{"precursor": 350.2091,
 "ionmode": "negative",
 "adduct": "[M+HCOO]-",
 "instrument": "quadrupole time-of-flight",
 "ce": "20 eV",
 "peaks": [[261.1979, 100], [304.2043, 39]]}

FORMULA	C17H27N3O2
PRECURSOR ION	C18H28N3O4-
FRAGMENTS	304.2043 C17H26N3O2-, 261.1979 C16H25N2O-
RDBE	6
GROUPS	amide; urea; benzene ring
SMILES	Cc1cc(C(C)(C)C)cc(C)c1CCNC(=O)CNC(N)=O
